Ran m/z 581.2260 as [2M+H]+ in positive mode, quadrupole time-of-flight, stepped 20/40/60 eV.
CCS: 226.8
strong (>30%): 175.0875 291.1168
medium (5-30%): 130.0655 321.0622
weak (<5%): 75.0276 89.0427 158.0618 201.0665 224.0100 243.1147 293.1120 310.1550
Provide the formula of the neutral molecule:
C15H18N2O2S
Assign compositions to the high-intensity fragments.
175.0875 C10H11N2O+; 130.0655 C9H8N+; 89.0427 C4H9S+
Propose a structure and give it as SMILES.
CSC(C)CC(=O)NCc1cc(=O)[nH]c2ccccc12
What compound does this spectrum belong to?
3-(methylsulfanyl)-N-[(2-oxo-1,2-dihydroquinolin-4-yl)methyl]butanamide
